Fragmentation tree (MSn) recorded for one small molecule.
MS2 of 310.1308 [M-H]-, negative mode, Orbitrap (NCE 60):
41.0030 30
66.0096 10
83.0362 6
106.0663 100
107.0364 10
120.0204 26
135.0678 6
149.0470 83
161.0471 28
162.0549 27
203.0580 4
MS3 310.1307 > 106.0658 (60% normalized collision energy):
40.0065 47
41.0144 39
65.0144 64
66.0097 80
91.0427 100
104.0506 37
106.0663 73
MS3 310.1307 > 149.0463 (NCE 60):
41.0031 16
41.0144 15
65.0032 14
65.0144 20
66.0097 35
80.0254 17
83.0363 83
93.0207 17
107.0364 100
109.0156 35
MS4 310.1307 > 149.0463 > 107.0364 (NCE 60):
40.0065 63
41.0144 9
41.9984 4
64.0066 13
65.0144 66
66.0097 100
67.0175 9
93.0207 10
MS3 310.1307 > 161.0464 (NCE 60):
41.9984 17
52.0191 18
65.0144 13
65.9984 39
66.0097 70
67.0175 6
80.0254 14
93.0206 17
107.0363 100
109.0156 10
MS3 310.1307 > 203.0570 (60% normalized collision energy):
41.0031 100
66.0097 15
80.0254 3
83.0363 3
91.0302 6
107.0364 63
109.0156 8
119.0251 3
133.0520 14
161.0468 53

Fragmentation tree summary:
C16H16N5O2- -(C9H8N4O2)-> C7H8N-
C16H16N5O2- -(C10H11NO)-> C6H5N4O- -(C2H2O)-> C4H3N4-
C16H16N5O2- -(C9H11NO)-> C7H5N4O-
C16H16N5O2- -(C7H9N)-> C9H7N4O2-
FORMULA: C16H17N5O2
SMILES: Cc1ccc(NC(=O)CCc2c(C)nc3nc[nH]n3c2=O)cc1
